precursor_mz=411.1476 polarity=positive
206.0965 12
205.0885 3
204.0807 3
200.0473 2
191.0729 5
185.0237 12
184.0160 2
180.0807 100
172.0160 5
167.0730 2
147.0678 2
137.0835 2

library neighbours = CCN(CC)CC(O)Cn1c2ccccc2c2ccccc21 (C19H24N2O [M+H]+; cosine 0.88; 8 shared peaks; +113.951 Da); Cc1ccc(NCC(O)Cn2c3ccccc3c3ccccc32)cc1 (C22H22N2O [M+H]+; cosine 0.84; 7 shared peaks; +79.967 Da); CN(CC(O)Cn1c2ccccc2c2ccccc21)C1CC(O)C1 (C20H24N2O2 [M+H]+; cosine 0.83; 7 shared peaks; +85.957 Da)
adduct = [M+H]+
formula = C23H23ClN2O3
smiles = COc1cc(NCC(O)Cn2c3ccccc3c3ccccc32)c(OC)cc1Cl
instrument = Orbitrap ID-X
collision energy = NCE 60
